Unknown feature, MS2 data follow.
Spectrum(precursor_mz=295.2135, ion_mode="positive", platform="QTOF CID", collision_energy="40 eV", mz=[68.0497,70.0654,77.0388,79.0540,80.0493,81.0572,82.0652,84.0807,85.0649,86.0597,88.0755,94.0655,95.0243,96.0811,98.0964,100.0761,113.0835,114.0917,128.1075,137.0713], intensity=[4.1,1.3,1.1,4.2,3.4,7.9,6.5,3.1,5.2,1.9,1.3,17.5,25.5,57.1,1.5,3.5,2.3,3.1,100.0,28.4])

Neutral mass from [M+H]+: 295.2135 - 1.0073 = 294.2062 Da.
Candidates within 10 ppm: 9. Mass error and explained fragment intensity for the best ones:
C8H26N10S -0.1 ppm, 81%
C15H26N4O2 +2.2 ppm, 100%
C8H23FN10O +7.4 ppm, 71%
Result: C15H26N4O2 explains the most MS/MS signal at +2.2 ppm, RDBE 5.
Reading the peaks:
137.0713 C7H9N2O+, loss of C8H18N2O
128.1075 C7H14NO+, loss of C8H13N3O
96.0811 C6H10N+, loss of C9H17N3O2
95.0243 C4H3N2O+, loss of C11H24N2O
94.0655 C6H8N+, loss of C9H19N3O2
85.0649 C5H9O+, loss of C10H18N4O
82.0652 C5H8N+, loss of C10H19N3O2
81.0572 C5H7N+, loss of C10H20N3O2
79.0540 C6H7+, loss of C9H20N4O2
Substructure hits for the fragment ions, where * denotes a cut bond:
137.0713 *C(=O)c1ccn(C(C)C)n1
128.1075 *CC1CC(OC)CN1C
96.0811 *CC1CC(*)CN1C
95.0243 *C(=O)c1ccn(*)n1
Identified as COC1CC(CN(C)C(=O)c2ccn(C(C)C)n2)N(C)C1 (molecular formula C15H26N4O2).
